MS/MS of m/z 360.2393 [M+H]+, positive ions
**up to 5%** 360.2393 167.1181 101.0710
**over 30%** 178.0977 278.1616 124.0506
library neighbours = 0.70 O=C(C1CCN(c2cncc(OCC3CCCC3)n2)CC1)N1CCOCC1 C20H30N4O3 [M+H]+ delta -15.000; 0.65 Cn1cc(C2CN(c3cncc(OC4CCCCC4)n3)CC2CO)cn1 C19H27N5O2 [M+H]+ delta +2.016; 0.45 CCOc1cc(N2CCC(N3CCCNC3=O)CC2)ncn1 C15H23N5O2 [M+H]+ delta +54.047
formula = C19H29N5O2
fragments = 278.1616 C13H20N5O2+, 178.0977 C9H12N3O+, 167.1181 C9H15N2O+, 124.0506 C5H6N3O+
smiles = O=C1NCCCN1C1CCN(c2cncc(OC3CCCCC3)n2)CC1
instrument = Orbitrap ID-X
collision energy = NCE 30
